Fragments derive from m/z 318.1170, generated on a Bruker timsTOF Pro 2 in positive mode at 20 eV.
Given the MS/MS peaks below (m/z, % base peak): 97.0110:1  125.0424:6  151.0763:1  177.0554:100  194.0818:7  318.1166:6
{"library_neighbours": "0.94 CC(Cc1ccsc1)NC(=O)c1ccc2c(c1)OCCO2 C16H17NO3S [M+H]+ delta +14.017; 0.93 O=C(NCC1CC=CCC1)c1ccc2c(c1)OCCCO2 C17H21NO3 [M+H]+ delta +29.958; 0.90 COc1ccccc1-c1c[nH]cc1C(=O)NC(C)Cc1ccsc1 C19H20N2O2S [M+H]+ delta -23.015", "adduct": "[M+H]+", "candidate_formulas": "C12H14F3N5O2 (-0.7 ppm), C8H20ClN5O6 (-1.5 ppm), C17H19NO3S (+3.7 ppm), C13H19NO8 (-4.2 ppm), C14H21ClFN3S (-9.9 ppm); 46 CHNOPSFCl formulas within 10 ppm", "formula": "C17H19NO3S", "precursor_ion": "C17H20NO3S+", "fragments": "194.0818 C10H12NO3+; 177.0554 C10H9O3+; 125.0424 C7H9S+", "name": "N-[1-(thiophen-3-yl)propan-2-yl]-3,4-dihydro-2H-1,5-benzodioxepine-7-carboxamide", "smiles": "CC(Cc1ccsc1)NC(=O)c1ccc2c(c1)OCCCO2"}
